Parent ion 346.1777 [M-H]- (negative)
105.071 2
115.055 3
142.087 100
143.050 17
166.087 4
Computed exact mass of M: 347.1845. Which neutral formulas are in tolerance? C18H25N3O4 (+1.4 ppm), C15H26FN3O5 (-1.9 ppm), C13H23F2N7O2 (-9.1 ppm), C14H21N9O2 (+9.1 ppm); 35 CHNOPSFCl formulas within 10 ppm. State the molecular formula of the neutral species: C18H25N3O4. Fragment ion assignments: 166.087 C9H12NO2-, 143.050 C10H7O-, 142.087 C7H12NO2-, 115.055 C9H7-. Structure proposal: Cc1ccccc1C(CC(=O)N1CCCC(C)C1C(=O)O)NC(N)=O. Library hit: 1-[3-(carbamoylamino)-3-(2-methylphenyl)propanoyl]-3-methylpiperidine-2-carboxylic acid. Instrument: Bruker timsTOF Pro 2. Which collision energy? 60 eV. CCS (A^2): 183.4.
